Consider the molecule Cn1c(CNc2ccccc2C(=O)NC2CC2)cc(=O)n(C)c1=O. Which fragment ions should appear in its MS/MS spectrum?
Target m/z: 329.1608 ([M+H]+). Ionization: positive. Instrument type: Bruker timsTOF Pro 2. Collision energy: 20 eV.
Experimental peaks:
strong (>30%): 272.1031 [C14H14N3O3+]
medium (5-30%): 158.0606 [C10H8NO+] 174.0557 208.0890 215.0820 [C12H11N2O2+] 244.1081 [C13H14N3O2+]
weak (<5%): 112.0626 [C5H8N2O+] 125.0157 141.0669 [C6H9N2O2+] 153.0671 [C7H9N2O2+] 197.0725 230.0930 [C12H12N3O2+] 231.0767 329.1593
CCS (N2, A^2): 176.6
